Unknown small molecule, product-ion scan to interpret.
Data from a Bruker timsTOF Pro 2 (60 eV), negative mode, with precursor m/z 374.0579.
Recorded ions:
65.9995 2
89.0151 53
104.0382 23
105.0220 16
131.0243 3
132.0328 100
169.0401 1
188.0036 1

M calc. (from [M-H]-): 374.0579 + 1.0073 = 375.0652 Da
Formula: C18H12F3N3OS, -0.4 ppm, RDBE 13 (one of 149 candidates at 10 ppm).
Explaining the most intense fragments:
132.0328 C7H4N2O-, loss of C11H7F3NS
105.0220 C6H3NO-, loss of C12H8F3N2S
104.0382 C6H4N2-, loss of C12H7F3NOS
Structural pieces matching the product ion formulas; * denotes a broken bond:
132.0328 *n1ccc(C)c(C#N)c1=O
105.0220 *c1c(C)ccn(*)c1=O
Confirmed: Cc1ccn(Cc2csc(-c3ccc(C(F)(F)F)cc3)n2)c(=O)c1C#N (C18H12F3N3OS).
